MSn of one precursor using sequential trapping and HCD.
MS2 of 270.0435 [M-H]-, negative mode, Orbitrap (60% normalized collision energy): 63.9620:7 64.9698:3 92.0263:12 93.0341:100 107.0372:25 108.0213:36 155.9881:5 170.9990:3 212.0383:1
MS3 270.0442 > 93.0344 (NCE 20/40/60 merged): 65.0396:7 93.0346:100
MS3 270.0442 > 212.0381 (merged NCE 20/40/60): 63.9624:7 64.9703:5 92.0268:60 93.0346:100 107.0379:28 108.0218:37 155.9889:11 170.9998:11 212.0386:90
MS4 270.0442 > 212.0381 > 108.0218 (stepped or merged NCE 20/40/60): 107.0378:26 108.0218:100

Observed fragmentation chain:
C11H12NO5S- -(C5H7NO4S)-> C6H5O-
C11H12NO5S- -(C2H2O2)-> C9H10NO3S-
Question: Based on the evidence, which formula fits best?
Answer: C11H13NO5S
Question: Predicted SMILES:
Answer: C=CCNS(=O)(=O)c1ccc(OCC(=O)O)cc1
